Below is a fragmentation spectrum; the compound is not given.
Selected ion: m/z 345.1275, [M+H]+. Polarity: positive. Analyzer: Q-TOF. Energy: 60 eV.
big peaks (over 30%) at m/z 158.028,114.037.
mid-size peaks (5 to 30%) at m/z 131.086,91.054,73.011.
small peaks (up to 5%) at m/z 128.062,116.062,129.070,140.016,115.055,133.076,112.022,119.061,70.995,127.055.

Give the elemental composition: C18H20N2O3S. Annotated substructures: ester; amide; benzene ring; thiazole. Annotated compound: [(1,2,3,4-tetrahydronaphthalen-1-yl)carbamoyl]methyl 2,4-dimethyl-1,3-thiazole-5-carboxylate. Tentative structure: Cc1nc(C)c(C(=O)OCC(=O)NC2CCCc3ccccc32)s1.
